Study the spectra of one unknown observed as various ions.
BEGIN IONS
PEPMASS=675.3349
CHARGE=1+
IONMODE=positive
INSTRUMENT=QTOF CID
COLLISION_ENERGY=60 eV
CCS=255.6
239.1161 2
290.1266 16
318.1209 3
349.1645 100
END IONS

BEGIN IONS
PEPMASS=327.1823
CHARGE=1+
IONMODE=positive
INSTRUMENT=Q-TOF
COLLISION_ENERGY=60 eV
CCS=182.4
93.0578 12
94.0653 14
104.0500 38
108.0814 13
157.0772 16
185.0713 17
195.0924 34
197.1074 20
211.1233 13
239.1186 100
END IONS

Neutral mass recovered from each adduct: 326.1728 from 675.3349 as [2M+Na]+, 326.1750 from 327.1823 as [M+H]+.
Question: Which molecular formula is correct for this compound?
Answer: C18H22N4O2
Question: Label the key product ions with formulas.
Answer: from the [2M+Na]+ precursor, 349.1645 C18H22N4NaO2+, 318.1209 C17H17N3NaO2+, 290.1266 C16H17N3NaO+
Question: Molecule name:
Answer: N-methyl-2-({3-phenyl-5H,6H,7H,8H,9H-imidazo[1,5-a]azepin-1-yl}formamido)acetamide
Question: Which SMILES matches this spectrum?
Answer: CNC(=O)CNC(=O)c1nc(-c2ccccc2)n2c1CCCCC2
